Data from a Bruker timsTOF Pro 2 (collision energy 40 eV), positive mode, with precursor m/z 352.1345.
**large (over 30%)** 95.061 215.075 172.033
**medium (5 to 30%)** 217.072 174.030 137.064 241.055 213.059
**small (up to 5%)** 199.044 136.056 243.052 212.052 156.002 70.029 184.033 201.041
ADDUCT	[M+H]+
NEUTRAL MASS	351.1262
PRECURSOR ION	C16H20ClFN5O+
FRAGMENTS	241.055 C11H11ClFN2O+, 215.075 C10H13ClFN2+, 172.033 C8H8ClFN+, 137.064 C8H8FN+, 95.061 C5H7N2+
FORMULA	C16H19ClFN5O
RDBE	9
GROUPS	aniline nitrogen; urea; benzene ring; piperazine; pyrazole; aryl fluoride; aryl chloride
SMILES	Cc1cc(CNC(=O)N2CCN(c3ccc(F)cc3Cl)CC2)n[nH]1
